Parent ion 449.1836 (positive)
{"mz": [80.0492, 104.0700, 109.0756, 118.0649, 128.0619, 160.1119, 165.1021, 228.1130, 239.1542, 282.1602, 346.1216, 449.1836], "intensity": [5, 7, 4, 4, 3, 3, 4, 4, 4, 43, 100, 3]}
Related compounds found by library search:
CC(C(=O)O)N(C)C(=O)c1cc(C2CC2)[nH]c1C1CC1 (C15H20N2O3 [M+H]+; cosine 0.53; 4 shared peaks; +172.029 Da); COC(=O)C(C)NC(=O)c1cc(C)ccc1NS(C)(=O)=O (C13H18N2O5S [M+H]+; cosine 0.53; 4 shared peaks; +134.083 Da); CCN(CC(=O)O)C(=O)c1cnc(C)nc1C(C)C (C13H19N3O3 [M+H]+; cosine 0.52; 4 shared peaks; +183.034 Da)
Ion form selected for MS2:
[M+H]+
Empirical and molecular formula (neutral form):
C21H28N4O5S
Identify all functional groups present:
ester, sulfonamide, urea, benzene ring, piperidine
Q: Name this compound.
ETHYL N-({1-[4-METHYL-5-(4-METHYLPHENYL)-1,1-DIOXIDO-3-ISOTHIAZOLYL]-4-PIPERIDINYL}CARBAMOYL)GLYCINATE
Resolved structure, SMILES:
CCOC(=O)CNC(=O)NC1CCN(C2=NS(=O)(=O)C(c3ccc(C)cc3)=C2C)CC1
Instrument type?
Orbitrap ID-X, MSn scans merged into one pseudo-MS2
Energy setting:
NCE 15/20/30/40/60 merged
